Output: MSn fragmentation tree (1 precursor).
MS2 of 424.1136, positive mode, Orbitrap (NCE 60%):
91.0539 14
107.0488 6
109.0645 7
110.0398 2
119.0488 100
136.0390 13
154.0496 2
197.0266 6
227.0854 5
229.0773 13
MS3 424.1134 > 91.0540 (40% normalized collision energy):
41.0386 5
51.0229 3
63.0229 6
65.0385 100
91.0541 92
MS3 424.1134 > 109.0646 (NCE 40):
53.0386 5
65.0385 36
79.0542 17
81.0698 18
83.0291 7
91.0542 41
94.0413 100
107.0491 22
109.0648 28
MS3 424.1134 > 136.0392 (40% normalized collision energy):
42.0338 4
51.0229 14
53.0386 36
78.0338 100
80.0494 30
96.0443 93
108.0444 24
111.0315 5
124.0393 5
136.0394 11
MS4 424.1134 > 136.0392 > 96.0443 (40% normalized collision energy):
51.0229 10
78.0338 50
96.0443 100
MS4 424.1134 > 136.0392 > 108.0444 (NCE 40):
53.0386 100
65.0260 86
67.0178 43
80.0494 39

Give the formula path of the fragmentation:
C22H19FN3O3S+ -(C15H12FN3O3S)-> C7H7+
- Which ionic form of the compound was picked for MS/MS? [M+H]+
- Give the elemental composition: C22H18FN3O3S
- SMILES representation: Cc1ccc(S(C)(=O)=O)cc1C(=O)Nc1ccc(-c2nc3c(F)cccc3[nH]2)cc1
